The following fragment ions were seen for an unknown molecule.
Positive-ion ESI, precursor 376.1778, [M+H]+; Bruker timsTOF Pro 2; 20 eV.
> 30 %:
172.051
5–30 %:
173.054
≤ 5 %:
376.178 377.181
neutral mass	375.1695
precursor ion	C21H22N5O2+
formula	C21H21N5O2
rdbe	14
groups	amide, lactam, benzene ring, pyridine, pyrazole
smiles	CN(C(=O)c1cccnc1-n1cccn1)C1CCN(Cc2ccccc2)C1=O
name	N-(1-benzyl-2-oxopyrrolidin-3-yl)-N-methyl-2-(1H-pyrazol-1-yl)pyridine-3-carboxamide
